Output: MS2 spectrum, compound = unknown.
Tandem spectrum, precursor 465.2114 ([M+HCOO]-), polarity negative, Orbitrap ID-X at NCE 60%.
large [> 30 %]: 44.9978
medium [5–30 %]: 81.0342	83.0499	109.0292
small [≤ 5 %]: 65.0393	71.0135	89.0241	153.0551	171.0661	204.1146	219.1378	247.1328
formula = C23H32O7
class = Naphthofurans
smiles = CC(O)C(O)C=CC=CC(=O)OC1C=C2COC(=O)C2(O)C2(C)CCCC(C)(C)C12
name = threo-6'-Hydroxyustusolate C
